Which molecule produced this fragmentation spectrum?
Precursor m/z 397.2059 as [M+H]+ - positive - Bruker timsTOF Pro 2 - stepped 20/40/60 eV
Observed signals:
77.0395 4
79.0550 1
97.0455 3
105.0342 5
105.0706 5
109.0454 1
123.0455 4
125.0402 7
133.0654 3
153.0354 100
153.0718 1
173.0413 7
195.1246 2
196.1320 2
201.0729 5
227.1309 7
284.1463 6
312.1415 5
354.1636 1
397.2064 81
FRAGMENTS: 284.1463 C15H20F2NO2+; 173.0413 C8H7F2O2+; 125.0402 C7H6FO+
FORMULA: C19H26F2N4O3
RDBE: 8
GROUPS: tertiary amine; aniline nitrogen; benzene ring; piperidine
SMILES: CCOc1cccc(CN2CCCC(c3nc(N(C)C)no3)C2)c1OC(F)F
NAME: 5-(1-{[2-(difluoromethoxy)-3-ethoxyphenyl]methyl}piperidin-3-yl)-N,N-dimethyl-1,2,4-oxadiazol-3-amine
